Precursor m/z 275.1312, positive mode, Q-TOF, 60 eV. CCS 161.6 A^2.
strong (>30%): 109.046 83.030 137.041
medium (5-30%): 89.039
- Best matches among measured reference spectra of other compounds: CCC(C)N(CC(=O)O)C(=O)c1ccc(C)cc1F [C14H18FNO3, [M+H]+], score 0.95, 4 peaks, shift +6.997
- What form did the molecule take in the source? [M+H]+
- neutral_monoisotopic_mass: 274.1230
- Neutral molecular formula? C14H15FN4O
- Give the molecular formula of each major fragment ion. 137.041 C8H6FO+; 109.046 C7H6F+
- SMILES: Cc1ccc(F)c(C(=O)Nc2nnc(C3CC3)n2C)c1
